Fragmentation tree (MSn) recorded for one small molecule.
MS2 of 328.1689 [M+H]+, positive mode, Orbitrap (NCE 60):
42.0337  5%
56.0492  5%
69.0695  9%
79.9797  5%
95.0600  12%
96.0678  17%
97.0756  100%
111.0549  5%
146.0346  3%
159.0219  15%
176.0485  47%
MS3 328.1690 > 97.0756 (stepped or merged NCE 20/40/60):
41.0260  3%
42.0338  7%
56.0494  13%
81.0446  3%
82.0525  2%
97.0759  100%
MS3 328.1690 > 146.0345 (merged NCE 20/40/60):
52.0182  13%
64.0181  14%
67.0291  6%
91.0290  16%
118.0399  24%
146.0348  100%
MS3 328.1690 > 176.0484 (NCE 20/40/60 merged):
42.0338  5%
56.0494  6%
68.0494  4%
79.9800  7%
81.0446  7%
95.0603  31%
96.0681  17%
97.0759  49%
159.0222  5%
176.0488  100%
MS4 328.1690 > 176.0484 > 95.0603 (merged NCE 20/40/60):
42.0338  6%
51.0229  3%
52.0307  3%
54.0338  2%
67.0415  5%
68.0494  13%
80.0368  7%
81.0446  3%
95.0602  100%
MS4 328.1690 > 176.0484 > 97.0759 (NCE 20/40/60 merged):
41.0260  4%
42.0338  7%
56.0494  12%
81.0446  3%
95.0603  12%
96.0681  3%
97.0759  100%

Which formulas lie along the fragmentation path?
C15H26N3O3S+ -(C10H17NO3S)-> C5H9N2+
C15H26N3O3S+ -(C10H16O)-> C5H10N3O2S+ -(H3NO2S)-> C5H7N2+
C15H26N3O3S+ -(C10H16O)-> C5H10N3O2S+ -(HNO2S)-> C5H9N2+
Q: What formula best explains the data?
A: C15H25N3O3S
Q: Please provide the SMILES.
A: Cc1nn(C)cc1S(=O)(=O)NC(=O)CC1CCC(C)(C)CC1
